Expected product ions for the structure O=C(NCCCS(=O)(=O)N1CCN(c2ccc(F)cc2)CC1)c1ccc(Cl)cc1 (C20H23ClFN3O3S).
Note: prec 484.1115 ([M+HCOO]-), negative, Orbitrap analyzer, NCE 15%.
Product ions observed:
strong (>30%): 438.106
medium (5-30%): 243.060 257.999
weak (<5%): 44.998 154.006 210.032
